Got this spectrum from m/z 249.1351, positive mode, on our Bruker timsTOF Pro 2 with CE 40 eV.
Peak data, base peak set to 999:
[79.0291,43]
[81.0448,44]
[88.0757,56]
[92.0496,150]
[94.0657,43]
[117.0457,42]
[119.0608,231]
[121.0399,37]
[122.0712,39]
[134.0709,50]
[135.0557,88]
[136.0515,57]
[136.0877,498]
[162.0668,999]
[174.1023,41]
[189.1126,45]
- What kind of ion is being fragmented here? [M+H-CH3OH]+
- Exact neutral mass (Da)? 280.1535
- Which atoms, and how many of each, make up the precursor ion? C12H17N4O2+
- Which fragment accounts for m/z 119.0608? C7H7N2+
- Assigned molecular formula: C13H20N4O3
- How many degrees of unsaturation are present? 6
- What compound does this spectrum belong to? 1-(6-cyclopropylpyridazin-3-yl)-3-(1,1-dimethoxypropan-2-yl)urea
- Compound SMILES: COC(OC)C(C)NC(=O)Nc1ccc(C2CC2)nn1
